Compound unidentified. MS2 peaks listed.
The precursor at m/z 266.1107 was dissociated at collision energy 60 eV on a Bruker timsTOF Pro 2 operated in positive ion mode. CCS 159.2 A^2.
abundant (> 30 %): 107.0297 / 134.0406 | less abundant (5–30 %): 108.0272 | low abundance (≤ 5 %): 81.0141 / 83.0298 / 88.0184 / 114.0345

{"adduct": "[M+H]+", "precursor_ion": "C13H14F2N3O+", "fragments": "134.0406 C8H5FN+, 107.0297 C7H4F+", "formula": "C13H13F2N3O", "rdbe": "8", "groups": "amide, tertiary amine, nitrile, benzene ring, pyrrolidine, aryl fluoride", "smiles": "N#Cc1ccc(F)c(CN2CC(F)CC2C(N)=O)c1"}
